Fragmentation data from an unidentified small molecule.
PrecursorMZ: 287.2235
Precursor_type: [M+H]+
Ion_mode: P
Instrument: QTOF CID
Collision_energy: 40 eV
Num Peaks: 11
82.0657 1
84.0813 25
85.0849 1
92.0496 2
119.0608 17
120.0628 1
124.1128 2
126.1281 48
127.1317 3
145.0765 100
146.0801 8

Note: [M+H]+ assumed; M = 287.2235 - 1.0073 = 286.2162 Da.
Filtering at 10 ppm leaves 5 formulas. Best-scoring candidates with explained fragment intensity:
C17H26N4 +1.7 ppm, 94%
C14H27FN4O -2.3 ppm, 37%
C16H31ClN2 -4.7 ppm, 37%
Fragment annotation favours C17H26N4, with a +1.7 ppm error and RDBE of 7.
Identify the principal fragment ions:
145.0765 C9H9N2+, loss of C8H18N2
126.1281 C8H16N+, loss of C9H11N3
119.0608 C7H7N2+, loss of C10H20N2
84.0813 C5H10N+, loss of C12H17N3; tetrahydropyridinium (piperidine type)
Suggested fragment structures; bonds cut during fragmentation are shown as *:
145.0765 *Cc1cn2cccc(C)c2n1
126.1281 *C1CCN(C(C)C)CC1
119.0608 *c1cn2cccc(*)c2n1
The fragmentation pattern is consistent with C(NC1CCN(C(C)C)CC1)c1cn2cccc(C)c2n1, formula C17H26N4.
